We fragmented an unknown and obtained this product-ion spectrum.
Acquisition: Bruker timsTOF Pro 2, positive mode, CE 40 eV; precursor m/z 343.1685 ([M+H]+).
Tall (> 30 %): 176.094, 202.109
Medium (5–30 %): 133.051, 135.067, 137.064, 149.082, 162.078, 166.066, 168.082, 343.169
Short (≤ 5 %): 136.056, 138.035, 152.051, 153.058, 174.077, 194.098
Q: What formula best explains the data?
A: C17H19FN6O
Q: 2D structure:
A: COc1cc(N2CCN(c3ncnc4c3cnn4C)CC2)ccc1F
